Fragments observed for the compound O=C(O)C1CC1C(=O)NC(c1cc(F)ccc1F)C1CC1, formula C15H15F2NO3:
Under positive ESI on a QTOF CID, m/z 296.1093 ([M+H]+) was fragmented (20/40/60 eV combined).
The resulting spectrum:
strong (>30%): 127.0359 [C7H5F2+] 167.0673 [C10H9F2+]
medium (5-30%): 184.0940 [C10H12F2N+] 124.0395 [C6H6NO2+] 278.0996 [C15H14F2NO2+] 113.0240 [C5H5O3+] 152.0437 [C9H6F2+] 147.0603 [C10H8F+]
